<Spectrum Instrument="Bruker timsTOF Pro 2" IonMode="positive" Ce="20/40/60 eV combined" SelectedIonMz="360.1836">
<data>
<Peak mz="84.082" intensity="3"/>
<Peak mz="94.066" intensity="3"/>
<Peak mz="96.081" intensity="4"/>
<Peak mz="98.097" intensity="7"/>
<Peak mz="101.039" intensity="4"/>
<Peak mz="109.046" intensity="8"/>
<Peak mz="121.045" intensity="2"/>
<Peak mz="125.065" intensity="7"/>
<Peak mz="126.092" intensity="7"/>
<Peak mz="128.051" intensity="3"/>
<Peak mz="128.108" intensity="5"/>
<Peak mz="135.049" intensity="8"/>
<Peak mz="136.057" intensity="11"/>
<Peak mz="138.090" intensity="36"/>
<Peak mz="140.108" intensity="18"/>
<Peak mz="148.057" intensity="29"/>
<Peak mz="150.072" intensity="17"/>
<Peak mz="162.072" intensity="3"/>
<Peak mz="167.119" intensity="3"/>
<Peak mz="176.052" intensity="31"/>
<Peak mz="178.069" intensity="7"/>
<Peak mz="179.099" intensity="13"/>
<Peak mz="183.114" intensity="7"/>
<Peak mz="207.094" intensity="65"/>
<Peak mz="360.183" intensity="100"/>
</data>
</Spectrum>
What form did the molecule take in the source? [M+H]+. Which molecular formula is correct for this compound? C18H22FN5O2. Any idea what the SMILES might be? Cc1cc(F)ccc1-n1cc(C(=O)NCC2CN(C3CC3)CCO2)nn1.
